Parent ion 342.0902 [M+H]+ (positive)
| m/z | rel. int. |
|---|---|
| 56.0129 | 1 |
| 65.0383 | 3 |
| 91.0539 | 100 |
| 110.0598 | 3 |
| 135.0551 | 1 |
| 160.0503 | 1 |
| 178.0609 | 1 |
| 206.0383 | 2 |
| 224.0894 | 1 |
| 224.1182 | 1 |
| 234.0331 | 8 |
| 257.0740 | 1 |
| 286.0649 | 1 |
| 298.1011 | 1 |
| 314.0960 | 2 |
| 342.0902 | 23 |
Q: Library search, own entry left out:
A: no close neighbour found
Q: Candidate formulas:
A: C18H8FN7 (+1.2 ppm), C17H15N3O3S (-1.4 ppm), C9H17ClFN7O2S (-2.3 ppm), C10H15N9OS2 (-3.4 ppm), C14H16FN3O4S (-4.8 ppm); 45 CHNOPSFCl formulas within 5 ppm
Q: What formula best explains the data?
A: C17H15N3O3S
Q: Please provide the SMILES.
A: Cc1ccn2c(=O)nc(SCC(=O)OCc3ccccc3)nc2c1
Q: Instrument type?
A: Orbitrap ID-X
Q: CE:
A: NCE 20/30/60 merged
